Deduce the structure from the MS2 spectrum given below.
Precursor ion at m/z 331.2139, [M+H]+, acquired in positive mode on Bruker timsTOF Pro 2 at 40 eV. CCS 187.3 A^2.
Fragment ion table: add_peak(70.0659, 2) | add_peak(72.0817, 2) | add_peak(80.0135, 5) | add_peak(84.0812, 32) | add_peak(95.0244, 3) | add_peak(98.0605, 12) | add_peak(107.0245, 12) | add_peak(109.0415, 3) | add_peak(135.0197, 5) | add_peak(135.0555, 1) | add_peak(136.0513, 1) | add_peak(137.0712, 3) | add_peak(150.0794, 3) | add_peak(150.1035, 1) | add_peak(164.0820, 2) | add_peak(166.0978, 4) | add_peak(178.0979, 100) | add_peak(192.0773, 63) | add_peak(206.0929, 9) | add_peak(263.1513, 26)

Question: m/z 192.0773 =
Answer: C9H10N3O2+
Question: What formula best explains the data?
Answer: C18H26N4O2
Question: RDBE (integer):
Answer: 8
Question: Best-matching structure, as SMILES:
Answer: CC(C1CC1)N(C(=O)Cn1cc(C(=O)N2CCCC2)cn1)C1CC1
